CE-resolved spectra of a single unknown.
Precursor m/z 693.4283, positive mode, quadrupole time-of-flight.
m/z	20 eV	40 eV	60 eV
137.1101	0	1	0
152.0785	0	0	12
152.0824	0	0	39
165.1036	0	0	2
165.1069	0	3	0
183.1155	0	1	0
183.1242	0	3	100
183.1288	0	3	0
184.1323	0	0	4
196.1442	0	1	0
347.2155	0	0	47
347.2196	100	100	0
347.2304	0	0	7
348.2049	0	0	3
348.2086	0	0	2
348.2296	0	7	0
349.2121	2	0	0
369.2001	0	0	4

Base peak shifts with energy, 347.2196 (C17H27N6O2+) first, then 183.1242 (C8H15N4O+) at the top of the ramp.
ADDUCT: [2M+H]+
FRAGMENTS: 347.2196 C17H27N6O2+, 183.1242 C8H15N4O+, 152.0824 C7H10N3O+
FORMULA: C17H26N6O2
SMILES: CCn1nc(C)c(CC(=O)N(C)CC2OCCC2c2ncn[nH]2)c1C
